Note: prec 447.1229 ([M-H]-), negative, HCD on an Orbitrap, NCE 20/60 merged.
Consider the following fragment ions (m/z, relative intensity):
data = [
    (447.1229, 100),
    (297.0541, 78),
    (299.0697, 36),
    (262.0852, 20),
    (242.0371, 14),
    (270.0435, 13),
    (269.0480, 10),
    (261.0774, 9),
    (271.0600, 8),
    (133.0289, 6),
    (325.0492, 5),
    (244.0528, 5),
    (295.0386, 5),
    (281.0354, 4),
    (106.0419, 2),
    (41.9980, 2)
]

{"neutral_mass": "448.1302", "candidate_formulas": "C24H21ClN4O3 (-0.1 ppm), C13H27F2N6O3PS2 (+2.2 ppm), C15H27Cl2F5N2O3 (-3.8 ppm), C21H21FN2O8 (+4.4 ppm), C14H29N2O10PS (+4.7 ppm); 149 CHNOPSFCl formulas within 5 ppm", "formula": "C24H21ClN4O3", "precursor_ion": "C24H20ClN4O3-", "fragments": "325.0492 C16H10ClN4O2-; 299.0697 C15H12ClN4O-; 297.0541 C15H10ClN4O-; 295.0386 C15H8ClN4O-; 270.0435 C14H9ClN3O-; 269.0480 C15H10ClN2O-; 261.0774 C15H9N4O-", "smiles": "C(C(=O)N1CCc2c(nc3cc(-c4ccccc4Cl)[nH]n3c2=O)C1)c1ccccc1OC"}
